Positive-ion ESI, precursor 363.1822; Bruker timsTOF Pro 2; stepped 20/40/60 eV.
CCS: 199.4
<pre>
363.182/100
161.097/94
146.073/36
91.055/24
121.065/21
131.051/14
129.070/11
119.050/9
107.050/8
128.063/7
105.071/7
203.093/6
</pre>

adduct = [M+H]+
neutral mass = 362.1743
formula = C21H22N4O2
fragments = 161.097 C11H13O+, 146.073 C8H8N3+, 131.051 C9H7O+, 121.065 C8H9O+, 91.055 C7H7+
diagnostic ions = 91.055 = benzyl/tropylium
smiles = COc1ccc(C(NC(=O)Cn2cnc(-c3ccccc3)n2)C2CC2)cc1
